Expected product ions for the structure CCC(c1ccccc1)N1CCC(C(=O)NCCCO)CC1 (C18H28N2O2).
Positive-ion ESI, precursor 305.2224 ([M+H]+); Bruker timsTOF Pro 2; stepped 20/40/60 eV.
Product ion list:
91.054 100 C7H7+
305.223 51 C18H29N2O2+
112.076 24 C6H10NO+
187.145 20 C9H19N2O2+
119.086 13 C9H11+
84.081 7 C5H10N+
94.065 2 C6H8N+
CCS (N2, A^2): 177.7
